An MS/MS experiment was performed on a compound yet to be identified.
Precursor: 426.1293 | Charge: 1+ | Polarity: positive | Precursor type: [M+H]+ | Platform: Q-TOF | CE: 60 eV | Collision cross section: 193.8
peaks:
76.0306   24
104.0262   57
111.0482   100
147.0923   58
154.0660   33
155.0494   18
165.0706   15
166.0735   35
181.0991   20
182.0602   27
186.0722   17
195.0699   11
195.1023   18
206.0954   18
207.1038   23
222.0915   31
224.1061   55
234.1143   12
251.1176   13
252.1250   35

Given [M+H]+, one obtains M = 426.1293 - 1.0073 = 425.1220 Da.
Formula: C22H20FN3O3S, +2.5 ppm, RDBE 14 (one of 215 candidates at 10 ppm).
Peak-by-peak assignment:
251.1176 C16H15N2O+, loss of C6H6FNO2S
222.0915 C15H12NO+, loss of C7H9FN2O2S
155.0494 C11H7O+, loss of C11H14FN3O2S
Possible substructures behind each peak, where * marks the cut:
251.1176 *c1cccc(C(=O)N2CCCC2c2cccnc2)c1
Assigned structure c1ccc(C2CCCN2C(=O)c2cccc(S(=O)(=O)Nc3ccccc3F)c2)cn1; molecular formula C22H20FN3O3S.
